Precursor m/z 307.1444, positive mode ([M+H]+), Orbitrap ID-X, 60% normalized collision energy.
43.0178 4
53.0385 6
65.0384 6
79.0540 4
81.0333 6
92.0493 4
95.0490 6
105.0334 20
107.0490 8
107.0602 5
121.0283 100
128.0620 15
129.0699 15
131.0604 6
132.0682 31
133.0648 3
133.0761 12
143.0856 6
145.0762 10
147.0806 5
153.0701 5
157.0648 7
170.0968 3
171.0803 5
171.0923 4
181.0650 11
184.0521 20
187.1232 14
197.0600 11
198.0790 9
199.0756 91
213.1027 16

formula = C19H18N2O2
fragments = 199.0756 C13H11O2+; 184.0521 C12H8O2+; 132.0682 C8H8N2+; 121.0283 C7H5O2+; 105.0334 C7H5O+
diagnostic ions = 105.0334 = benzoyl
smiles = Nc1ccccc1NC1=C2C(=O)c3ccccc3OC2CCC1
